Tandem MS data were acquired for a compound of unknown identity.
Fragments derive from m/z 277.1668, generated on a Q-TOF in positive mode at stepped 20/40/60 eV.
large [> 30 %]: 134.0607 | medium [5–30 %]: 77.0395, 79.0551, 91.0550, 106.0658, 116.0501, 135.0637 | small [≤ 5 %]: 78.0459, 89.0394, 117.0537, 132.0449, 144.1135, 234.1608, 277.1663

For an [M+H]+ ion, the uncharged species has mass 277.1668 - 1.0073 = 276.1595 Da.
Formula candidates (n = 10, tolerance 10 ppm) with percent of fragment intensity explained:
C14H20N4O2 +3.3 ppm, 97%
C9H21ClN8 +6.3 ppm, 65%
C9H18F2N8 -9.9 ppm, 87%
Fragment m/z 234.1608 (C13H20N3O+) is derivable from C14H20N4O2 only; C9H18F2N8 lacks the atoms for it.
Formula C14H20N4O2 matches the most product ion signal (+3.3 ppm, 7 rings plus double bonds).
Peak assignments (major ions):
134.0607 C8H8NO+, loss of C6H13N3O
116.0501 C8H6N+, loss of C6H15N3O2
106.0658 C7H8N+, loss of C7H13N3O2
91.0550 C7H7+, loss of C7H14N4O2
79.0551 C6H7+, loss of C8H14N4O2
77.0395 C6H5+, loss of C8H16N4O2; phenyl
Suggested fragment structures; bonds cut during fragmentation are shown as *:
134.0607 *C(=O)c1ccccc1NC
106.0658 *c1ccccc1NC
79.0551 *c1ccccc1*
77.0395 *c1ccccc1*
These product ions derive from CNc1ccccc1C(=O)N1CCC(NC(N)=O)CC1, molecular formula C14H20N4O2.
Heads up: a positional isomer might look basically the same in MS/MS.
